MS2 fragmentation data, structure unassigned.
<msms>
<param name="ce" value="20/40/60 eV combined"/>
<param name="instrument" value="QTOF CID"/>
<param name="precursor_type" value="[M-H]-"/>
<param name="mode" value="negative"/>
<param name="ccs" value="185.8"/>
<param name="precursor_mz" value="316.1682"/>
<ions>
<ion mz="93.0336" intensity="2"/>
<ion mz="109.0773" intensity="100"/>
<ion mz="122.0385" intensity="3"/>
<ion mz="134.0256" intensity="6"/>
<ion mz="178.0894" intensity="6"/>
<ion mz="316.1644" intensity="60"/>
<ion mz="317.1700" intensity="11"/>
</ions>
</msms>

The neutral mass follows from [M-H]- as 316.1682 + 1.0073 = 317.1755 Da.
23 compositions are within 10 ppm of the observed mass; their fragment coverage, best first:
C10H23N9OS +2.7 ppm, 92%
C17H23N3O3 +4.8 ppm, 92%
C12H24ClN7O +7.5 ppm, 92%
C11H24N7O2P +8.1 ppm, 92%
Candidate C17H23N3O3 preferred (+4.8 ppm, RDBE 8); candidates such as C10H23N9OS achieve the same coverage only with more heteroatom kinds.
Identify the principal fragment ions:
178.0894 C10H12NO2-, loss of C7H10N2O
122.0385 C5H4N3O-, loss of C12H18O2
109.0773 C6H9N2-, loss of C11H13NO3
Substructure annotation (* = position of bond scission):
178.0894 *NCc1ccc(OC)c(OCC)c1
122.0385 *NC(=O)c1cc(*)nn1C
109.0773 *c1cc(CC)nn1C
Taken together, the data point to CCOc1cc(CNC(=O)c2cc(CC)nn2C)ccc1OC (C17H23N3O3).
